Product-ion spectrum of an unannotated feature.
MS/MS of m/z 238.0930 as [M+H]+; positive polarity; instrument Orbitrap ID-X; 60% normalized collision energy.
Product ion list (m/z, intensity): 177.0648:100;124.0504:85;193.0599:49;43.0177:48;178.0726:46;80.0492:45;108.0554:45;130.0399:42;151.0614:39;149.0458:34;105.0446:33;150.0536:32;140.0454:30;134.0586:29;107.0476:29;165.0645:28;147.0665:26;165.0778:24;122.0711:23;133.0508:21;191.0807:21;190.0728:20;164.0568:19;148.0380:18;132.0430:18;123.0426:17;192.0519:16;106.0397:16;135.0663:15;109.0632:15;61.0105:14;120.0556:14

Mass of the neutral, [M+H]+ basis: 238.0930 - 1.0073 = 237.0857 Da
Mass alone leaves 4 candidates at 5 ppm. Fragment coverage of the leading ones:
C9H19NO2S2 0.0 ppm, 19%
C7H13F2N5S -1.1 ppm, 23%
C9H11N5O3 -2.0 ppm, 99%
C8H15NO7 +3.7 ppm, 5%
The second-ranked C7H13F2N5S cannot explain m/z 43.0177, whereas C9H11N5O3 assigns it as C2H3O+.
Top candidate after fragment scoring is C9H11N5O3 at -2.0 ppm with RDBE 7.
Subformula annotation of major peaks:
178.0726 C7H8N5O+, loss of C2H4O2
165.0645 C6H7N5O+, loss of C3H5O2
151.0614 C6H7N4O+, loss of C3H5NO2
150.0536 C6H6N4O+, loss of C3H6NO2
149.0458 C6H5N4O+, loss of C3H7NO2
134.0586 C6H6N4+, loss of C3H6NO3
43.0177 C2H3O+, loss of C7H9N5O2
Explained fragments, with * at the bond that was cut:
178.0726 *C(*)c1cnc2[nH]c(N)nc(=O)c2n1
149.0458 *c1cnc2[nH]c(*)nc(=O)c2n1
Assigned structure CC(O)C(O)c1cnc2[nH]c(N)nc(=O)c2n1; molecular formula C9H11N5O3.
Predicted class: Pterins and derivatives
